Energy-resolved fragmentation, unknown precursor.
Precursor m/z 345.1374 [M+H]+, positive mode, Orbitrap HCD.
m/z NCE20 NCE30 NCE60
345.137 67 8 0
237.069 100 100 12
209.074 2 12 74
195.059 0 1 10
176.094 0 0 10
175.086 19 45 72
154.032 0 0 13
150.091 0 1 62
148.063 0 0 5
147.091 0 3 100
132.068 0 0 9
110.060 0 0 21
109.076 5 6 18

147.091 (C9H11N2+) becomes the base peak at high energy, while 237.069 (C11H13N2O2S+) holds that role at low energy.
Question: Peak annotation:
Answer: 237.069 C11H13N2O2S+, 209.074 C10H13N2OS+, 176.094 C10H12N2O+, 175.086 C10H11N2O+, 154.032 C7H8NOS+, 147.091 C9H11N2+, 109.076 C6H9N2+
Question: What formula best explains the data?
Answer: C17H20N4O2S
Question: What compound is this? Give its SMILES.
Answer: c1ccc(C)c(NC(=O)CC2CSc3nc(C(C)C)cc(=O)n32)n1
